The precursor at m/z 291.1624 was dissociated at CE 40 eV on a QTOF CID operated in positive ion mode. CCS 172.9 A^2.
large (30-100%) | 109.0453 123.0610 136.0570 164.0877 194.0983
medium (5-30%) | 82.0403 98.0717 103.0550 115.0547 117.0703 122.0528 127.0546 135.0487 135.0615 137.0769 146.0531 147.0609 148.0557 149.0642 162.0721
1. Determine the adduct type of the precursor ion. [M+H]+
2. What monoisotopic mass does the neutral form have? 290.1543
3. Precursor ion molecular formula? C15H20FN4O+
4. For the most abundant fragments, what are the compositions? 194.0983 C11H13FNO+; 164.0877 C10H11FN+; 136.0570 C8H7FN+; 123.0610 C8H8F+; 109.0453 C7H6F+
5. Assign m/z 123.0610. C8H8F+
6. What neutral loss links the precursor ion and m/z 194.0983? C4H7N3
7. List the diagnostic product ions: 109.0453 = fluorobenzyl
8. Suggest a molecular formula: C15H19FN4O
9. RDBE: 8
10. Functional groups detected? tertiary amine, benzene ring, morpholine, aryl fluoride
11. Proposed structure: CCn1nncc1CN1CCOC(c2ccc(F)cc2)C1
